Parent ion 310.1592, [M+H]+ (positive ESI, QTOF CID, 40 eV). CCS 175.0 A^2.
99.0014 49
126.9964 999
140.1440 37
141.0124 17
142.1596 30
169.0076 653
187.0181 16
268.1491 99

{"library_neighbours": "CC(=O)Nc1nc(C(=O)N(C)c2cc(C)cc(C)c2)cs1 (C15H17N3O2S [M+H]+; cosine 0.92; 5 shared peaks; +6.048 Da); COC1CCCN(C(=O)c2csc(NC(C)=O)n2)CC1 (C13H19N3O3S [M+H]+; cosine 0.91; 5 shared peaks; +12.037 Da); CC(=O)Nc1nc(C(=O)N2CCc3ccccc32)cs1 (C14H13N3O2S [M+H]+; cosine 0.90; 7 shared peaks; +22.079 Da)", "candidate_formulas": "C15H23N3O2S (+2.7 ppm), C12H21F2N3O4 (+6.2 ppm), C15H20FN3O3 (+9.9 ppm); 26 CHNOPSFCl formulas within 10 ppm", "formula": "C15H23N3O2S", "fragments": "268.1491 C13H22N3OS+, 169.0076 C6H5N2O2S+, 140.1440 C9H18N+, 126.9964 C4H3N2OS+, 99.0014 C3H3N2S+", "neutral_losses": "C2H2O (ketene) to 268.1491", "groups": "amide; thiazole", "smiles": "CCCC1CCCN(C(=O)c2csc(NC(C)=O)n2)CC1"}
